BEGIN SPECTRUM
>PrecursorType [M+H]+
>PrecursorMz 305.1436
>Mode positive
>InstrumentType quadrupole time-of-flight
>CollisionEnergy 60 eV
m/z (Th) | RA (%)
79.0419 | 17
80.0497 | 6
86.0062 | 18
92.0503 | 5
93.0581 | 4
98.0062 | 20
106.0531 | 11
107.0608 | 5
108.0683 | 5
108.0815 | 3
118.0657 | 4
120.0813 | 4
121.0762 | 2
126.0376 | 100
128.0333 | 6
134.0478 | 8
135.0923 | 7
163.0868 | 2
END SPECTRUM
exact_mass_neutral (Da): 304.1358. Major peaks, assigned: 126.0376 C6H8NS+; 86.0062 C3H4NS+; 79.0419 C5H5N+. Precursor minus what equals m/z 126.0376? C9H13N3O. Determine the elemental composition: C15H20N4OS. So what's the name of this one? 1-[1-(pyridin-4-yl)propyl]-3-[2-(1,3-thiazol-2-yl)propan-2-yl]urea. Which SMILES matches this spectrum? C(CC)(NC(=O)NC(C)(C)c1nccs1)c1ccncc1.
